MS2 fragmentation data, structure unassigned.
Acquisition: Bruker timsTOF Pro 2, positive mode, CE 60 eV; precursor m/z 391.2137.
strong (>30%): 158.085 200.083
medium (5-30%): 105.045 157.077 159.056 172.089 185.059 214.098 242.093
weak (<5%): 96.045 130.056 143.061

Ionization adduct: [M+H]+. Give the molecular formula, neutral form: C23H26N4O2. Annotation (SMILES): Cc1nc(-c2cccnc2)[nH]c(=O)c1CCC(=O)N(C)c1ccc(C(C)C)cc1.
